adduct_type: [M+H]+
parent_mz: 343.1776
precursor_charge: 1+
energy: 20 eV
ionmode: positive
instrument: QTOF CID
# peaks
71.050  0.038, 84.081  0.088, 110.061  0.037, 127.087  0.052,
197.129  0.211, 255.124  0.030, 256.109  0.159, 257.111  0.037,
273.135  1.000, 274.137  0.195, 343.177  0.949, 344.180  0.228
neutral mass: 342.1692
precursor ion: C18H23N4O3+
diagnostic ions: 84.081 = tetrahydropyridinium (piperidine type)
formula: C18H22N4O3
groups: amide; nitrile; benzene ring; piperidine
smiles: CC(C)C(=O)NC1CCCN(C(=O)C(=O)Nc2cccc(C#N)c2)C1
